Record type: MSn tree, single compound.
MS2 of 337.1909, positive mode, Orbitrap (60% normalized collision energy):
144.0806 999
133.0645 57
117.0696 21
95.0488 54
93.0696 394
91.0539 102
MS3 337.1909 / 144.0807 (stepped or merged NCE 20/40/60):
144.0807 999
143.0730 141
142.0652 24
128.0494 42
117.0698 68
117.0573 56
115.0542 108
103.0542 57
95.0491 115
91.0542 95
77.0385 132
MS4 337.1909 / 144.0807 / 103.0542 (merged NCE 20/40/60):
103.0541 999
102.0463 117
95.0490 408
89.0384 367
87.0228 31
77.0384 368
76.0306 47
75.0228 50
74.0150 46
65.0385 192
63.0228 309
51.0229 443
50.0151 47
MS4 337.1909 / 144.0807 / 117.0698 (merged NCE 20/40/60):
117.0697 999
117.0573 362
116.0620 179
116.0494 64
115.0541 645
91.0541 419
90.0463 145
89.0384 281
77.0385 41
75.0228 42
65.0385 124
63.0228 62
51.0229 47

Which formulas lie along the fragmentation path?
C21H25N2O2+, minus C11H15NO2 gives C10H10N+, minus C2H3N gives C8H7+
C21H25N2O2+, minus C11H15NO2 gives C10H10N+, minus CHN gives C9H9+
- Anyone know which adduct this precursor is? [M+H]+
- Determine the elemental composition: C21H24N2O2
- Chemotaxonomic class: Alkaloids and derivatives > Ibogan-type alkaloids
- Natural-product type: Alkaloids; Tryptophan alkaloids; Iboga type
- Any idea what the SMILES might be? CCC1=CC2CN3CCc4c([nH]c5ccccc45)C(C(=O)OC)(C2)C13
- Identify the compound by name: Catharanthine
